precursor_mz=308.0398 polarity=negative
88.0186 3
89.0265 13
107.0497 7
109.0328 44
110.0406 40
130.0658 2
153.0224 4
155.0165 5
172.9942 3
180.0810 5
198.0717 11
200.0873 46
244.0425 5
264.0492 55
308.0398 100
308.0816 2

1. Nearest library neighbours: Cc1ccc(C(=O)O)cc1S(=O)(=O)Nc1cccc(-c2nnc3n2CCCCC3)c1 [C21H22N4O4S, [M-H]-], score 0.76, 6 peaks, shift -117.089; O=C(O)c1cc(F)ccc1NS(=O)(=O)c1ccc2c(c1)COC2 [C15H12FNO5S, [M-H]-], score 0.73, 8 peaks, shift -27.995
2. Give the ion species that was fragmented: [M-H]-
3. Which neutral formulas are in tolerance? C14H12FNO4S (-0.1 ppm), C11H17Cl2N3OS (+0.4 ppm), C17H11NO3S (+3.6 ppm), C9H7F4N5O3 (-4.6 ppm); 32 CHNOPSFCl formulas within 5 ppm
4. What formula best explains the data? C14H12FNO4S
5. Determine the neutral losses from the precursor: CO2 (carbon dioxide) to 264.0492
6. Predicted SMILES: Cc1cccc(S(=O)(=O)Nc2ccc(C(=O)O)c(F)c2)c1
7. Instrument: Orbitrap ID-X
8. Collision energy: NCE 20/45/60 merged
